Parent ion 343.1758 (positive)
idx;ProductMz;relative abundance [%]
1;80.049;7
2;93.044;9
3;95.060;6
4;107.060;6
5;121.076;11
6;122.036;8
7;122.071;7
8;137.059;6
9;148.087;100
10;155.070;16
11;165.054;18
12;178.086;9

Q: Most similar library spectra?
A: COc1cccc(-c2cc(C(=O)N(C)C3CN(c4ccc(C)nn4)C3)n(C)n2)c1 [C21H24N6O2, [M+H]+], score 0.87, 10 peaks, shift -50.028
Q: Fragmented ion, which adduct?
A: [M+H]+
Q: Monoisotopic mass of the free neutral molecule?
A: 342.1692
Q: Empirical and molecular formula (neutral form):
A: C18H22N4O3
Q: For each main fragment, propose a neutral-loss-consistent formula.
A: 165.054 C9H9O3+, 148.087 C8H10N3+, 121.076 C7H9N2+
Q: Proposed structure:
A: COc1cc(OC)cc(C(=O)N(C)C2CN(c3ccc(C)nn3)C2)c1
Q: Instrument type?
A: Orbitrap ID-X
Q: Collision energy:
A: NCE 60%
